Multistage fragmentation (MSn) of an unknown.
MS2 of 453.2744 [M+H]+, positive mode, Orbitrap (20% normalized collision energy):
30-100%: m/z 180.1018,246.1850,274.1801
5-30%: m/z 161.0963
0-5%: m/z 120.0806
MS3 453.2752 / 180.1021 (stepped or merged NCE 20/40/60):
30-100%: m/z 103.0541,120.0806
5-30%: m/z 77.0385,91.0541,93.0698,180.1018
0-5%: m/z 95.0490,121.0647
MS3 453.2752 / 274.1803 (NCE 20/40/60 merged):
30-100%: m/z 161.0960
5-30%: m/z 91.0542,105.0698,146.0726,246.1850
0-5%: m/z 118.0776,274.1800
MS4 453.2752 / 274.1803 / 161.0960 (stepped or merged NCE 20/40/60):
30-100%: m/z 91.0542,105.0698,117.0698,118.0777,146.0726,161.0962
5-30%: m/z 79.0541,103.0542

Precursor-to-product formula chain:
C27H37N2O4+, minus C17H23NO2 gives C10H14NO2+
C27H37N2O4+, minus C10H13NO2 gives C17H24NO2+, minus C6H11NO gives C11H13O+
Anyone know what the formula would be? C27H36N2O4. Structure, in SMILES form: COC(=O)C(Cc1ccccc1)NC(=O)C(CC(C)C)NC(=O)c1ccc(C(C)(C)C)cc1.
